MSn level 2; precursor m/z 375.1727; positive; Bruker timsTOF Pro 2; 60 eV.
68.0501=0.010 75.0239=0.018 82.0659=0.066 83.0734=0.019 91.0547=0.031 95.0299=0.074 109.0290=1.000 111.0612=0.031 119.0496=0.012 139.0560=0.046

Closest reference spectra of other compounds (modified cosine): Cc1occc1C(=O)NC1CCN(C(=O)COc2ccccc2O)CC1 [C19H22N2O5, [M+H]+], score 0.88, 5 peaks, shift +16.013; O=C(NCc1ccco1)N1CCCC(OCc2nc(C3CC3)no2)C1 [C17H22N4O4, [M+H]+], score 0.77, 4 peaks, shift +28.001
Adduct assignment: [M+H]+
So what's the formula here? C20H23FN2O4
Library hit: N-{1-[2-(3-fluorophenoxy)propanoyl]piperidin-4-yl}-2-methylfuran-3-carboxamide
Any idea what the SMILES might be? c1coc(C)c1C(=O)NC1CCN(C(=O)C(C)Oc2cccc(F)c2)CC1
